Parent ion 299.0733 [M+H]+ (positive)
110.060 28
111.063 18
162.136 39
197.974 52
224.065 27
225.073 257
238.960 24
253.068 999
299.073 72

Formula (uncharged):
C17H14O3S
What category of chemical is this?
Dibenzothiepins
Deduced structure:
CC(C(=O)O)c1ccc2c(c1)CC(=O)c1ccccc1S2
Structure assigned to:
zaltoprofen
Instrument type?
Orbitrap ID-X
Which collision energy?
NCE 20
